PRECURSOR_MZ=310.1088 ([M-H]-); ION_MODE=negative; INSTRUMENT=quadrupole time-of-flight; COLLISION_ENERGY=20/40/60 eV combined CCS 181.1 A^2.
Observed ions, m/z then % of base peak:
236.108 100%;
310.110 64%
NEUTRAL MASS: 311.1158
PRECURSOR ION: C18H16NO4-
FRAGMENTS: 236.108 C16H14NO-
FORMULA: C18H17NO4
RDBE: 11
GROUPS: carboxylic acid; benzene ring; pyridine
SMILES: O=C(O)C1CCOC1c1cncc(-c2cccc3c2OCC3)c1
